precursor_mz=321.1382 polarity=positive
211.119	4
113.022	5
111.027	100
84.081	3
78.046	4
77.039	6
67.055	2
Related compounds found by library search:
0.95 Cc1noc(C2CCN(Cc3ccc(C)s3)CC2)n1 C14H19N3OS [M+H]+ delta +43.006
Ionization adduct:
[M+H]+
Which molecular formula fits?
C15H20N4O2S
Telltale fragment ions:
84.081 = tetrahydropyridinium (piperidine type)
Elucidated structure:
COC(=O)c1cn(C2CCN(Cc3ccc(C)s3)CC2)nn1
Instrument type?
Bruker timsTOF Pro 2
CE:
stepped 20/40/60 eV
Collision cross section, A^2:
178.2
